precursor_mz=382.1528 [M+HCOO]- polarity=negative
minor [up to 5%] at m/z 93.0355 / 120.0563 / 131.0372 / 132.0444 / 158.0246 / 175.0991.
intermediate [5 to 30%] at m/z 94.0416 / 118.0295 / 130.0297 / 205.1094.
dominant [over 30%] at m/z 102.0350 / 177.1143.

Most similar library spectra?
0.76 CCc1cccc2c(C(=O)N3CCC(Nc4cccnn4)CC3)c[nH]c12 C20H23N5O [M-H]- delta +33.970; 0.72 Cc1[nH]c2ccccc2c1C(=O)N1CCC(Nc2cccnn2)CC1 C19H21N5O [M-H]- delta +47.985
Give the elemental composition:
C18H19N5O2
Major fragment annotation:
205.1094 C10H13N4O-, 177.1143 C9H13N4-, 132.0444 C8H6NO-, 130.0297 C8H4NO-, 118.0295 C7H4NO-, 102.0350 C7H4N-, 94.0416 C4H4N3-
Structure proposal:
N#Cc1ccc(OCC(=O)N2CCC(Nc3cccnn3)CC2)cc1
Which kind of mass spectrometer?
Bruker timsTOF Pro 2
CE:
40 eV
CCS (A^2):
194.0
